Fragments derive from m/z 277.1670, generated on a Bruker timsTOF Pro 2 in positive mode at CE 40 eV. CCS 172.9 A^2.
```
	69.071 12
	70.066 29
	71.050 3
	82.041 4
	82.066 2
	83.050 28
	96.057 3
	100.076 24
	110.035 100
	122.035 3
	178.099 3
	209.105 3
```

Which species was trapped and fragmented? [M+H]+
Formula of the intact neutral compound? C14H20N4O2
The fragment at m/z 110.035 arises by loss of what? C10H17NO
Q: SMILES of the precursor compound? CC(C1CC1)n1cc(NC(=O)NC2C3COCC32)cn1
Known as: 1-[1-(1-cyclopropylethyl)-1H-pyrazol-4-yl]-3-[(1R,5S,6R)-3-oxabicyclo[3.1.0]hexan-6-yl]urea
